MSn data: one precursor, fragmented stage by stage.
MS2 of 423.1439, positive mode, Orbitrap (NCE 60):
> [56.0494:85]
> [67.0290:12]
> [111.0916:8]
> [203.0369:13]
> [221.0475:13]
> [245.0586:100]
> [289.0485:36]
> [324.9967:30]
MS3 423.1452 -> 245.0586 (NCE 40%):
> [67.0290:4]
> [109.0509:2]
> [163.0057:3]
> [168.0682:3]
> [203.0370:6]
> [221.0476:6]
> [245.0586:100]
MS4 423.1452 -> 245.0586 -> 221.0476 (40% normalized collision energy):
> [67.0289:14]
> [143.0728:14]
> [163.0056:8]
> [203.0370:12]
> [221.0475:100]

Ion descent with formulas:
C20H20ClN8O+ -(C8H10N4O)-> C12H10ClN4+
{"adduct": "[M+H]+", "formula": "C20H19ClN8O", "smiles": "Cc1nn(C)c(C)c1C=NNC(=O)c1nc2nc(-c3ccc(Cl)cc3)cc(C)n2n1"}
